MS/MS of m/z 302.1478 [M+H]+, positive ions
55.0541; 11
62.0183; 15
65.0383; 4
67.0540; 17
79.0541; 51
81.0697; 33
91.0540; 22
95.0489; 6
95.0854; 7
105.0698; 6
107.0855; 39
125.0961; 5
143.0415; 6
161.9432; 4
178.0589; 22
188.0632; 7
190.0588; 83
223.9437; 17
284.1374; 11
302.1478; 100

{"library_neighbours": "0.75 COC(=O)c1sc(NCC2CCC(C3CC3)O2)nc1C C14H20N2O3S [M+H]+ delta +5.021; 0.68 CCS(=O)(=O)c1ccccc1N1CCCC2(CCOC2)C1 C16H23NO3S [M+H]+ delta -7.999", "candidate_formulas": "C14H18F3N3O (+1.1 ppm), C8H20FN5O6 (+2.5 ppm), C11H19F4N3O2 (-2.7 ppm), C12H23F3NO2P (-4.4 ppm); 17 CHNOPSFCl formulas within 5 ppm", "formula": "C14H18F3N3O", "precursor_ion": "C14H19F3N3O+", "fragments": "190.0588 C7H7F3N3+, 178.0589 C6H7F3N3+, 107.0855 C8H11+, 91.0540 C7H7+, 81.0697 C6H9+, 79.0541 C6H7+, 67.0540 C5H7+, 55.0541 C4H7+", "rdbe": "6", "smiles": "Cc1cc(C(F)(F)F)nc(N2CCCC23CCOCC3)n1", "instrument": "Orbitrap ID-X", "collision_energy": "stepped or merged NCE 20/30/60"}
